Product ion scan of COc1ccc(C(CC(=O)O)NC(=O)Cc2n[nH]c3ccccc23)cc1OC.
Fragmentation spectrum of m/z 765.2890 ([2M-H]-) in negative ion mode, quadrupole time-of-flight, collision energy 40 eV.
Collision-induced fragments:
+++ (above 30% of base peak)	382.141 [C20H20N3O5-] 174.067 [C9H8N3O-]
++ (5-30%)	224.093 [C11H14NO4-] 207.066 [C11H11O4-]
